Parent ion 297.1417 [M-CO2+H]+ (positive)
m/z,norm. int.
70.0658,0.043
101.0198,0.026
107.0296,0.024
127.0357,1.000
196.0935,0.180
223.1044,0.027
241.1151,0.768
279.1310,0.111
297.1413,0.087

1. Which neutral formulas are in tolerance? C19H20N2O2S (-0.9 ppm), C16H18F2N2O4 (+2.3 ppm), C7H17F5N8S (+7.5 ppm), C13H18FN6O2P (+8.7 ppm), C14H26FO4PS (-9.1 ppm); 70 CHNOPSFCl formulas within 10 ppm
2. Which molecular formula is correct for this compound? C16H18F2N2O4
3. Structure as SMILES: CC(C(=O)O)C(=O)NC1CCCN(Cc2ccc(F)cc2F)C1=O
4. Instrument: Bruker timsTOF Pro 2
5. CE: stepped 20/40/60 eV
6. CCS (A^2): 165.6
